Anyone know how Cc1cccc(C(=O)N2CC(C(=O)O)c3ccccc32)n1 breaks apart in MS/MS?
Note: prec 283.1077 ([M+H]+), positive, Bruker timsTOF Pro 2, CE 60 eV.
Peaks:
65.0392 [13]
91.0547 [9] "C7H7+"
92.0499 [100] "C6H6N+"
118.0654 [8] "C8H8N+"
CCS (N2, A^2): 159.5
